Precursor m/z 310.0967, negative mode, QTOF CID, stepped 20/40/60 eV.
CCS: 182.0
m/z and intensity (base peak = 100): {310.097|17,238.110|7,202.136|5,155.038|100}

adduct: [M-H]-
candidate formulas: C14H18ClN3O3 (+1.0 ppm), C9H19Cl2N7O (+3.7 ppm), C12H17N5O3S (-4.0 ppm), C12H14F5N3O (-5.6 ppm), C12H15ClFN7 (-7.0 ppm); 40 CHNOPSFCl formulas within 10 ppm
formula: C14H18ClN3O3
precursor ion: C14H17ClN3O3-
fragments: 238.110 C12H17ClN3-, 202.136 C12H16N3-, 155.038 C7H8ClN2-
rdbe: 7
name: 1-[5-chloro-2-(propan-2-yl)pyrimidine-4-carbonyl]piperidine-2-carboxylic acid
smiles: C1CCC(C(=O)O)N(C(=O)c2nc(C(C)C)ncc2Cl)C1
